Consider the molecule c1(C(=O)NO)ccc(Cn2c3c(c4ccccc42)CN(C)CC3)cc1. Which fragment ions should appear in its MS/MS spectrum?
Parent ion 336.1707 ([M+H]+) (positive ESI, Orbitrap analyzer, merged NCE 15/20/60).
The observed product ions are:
MAJOR, above 30% of base peak: m/z 293.129 [C18H17N2O2+] 118.041 [C8H6O+]
MODERATE, 5-30%: m/z 44.049 [C2H6N+] 150.055 [C8H8NO2+] 144.081 [C10H10N+] 132.044 [C8H6NO+] 336.171 [C20H22N3O2+]
MINOR, below 5%: m/z 90.046 [C7H6+] 104.049 [C7H6N+]
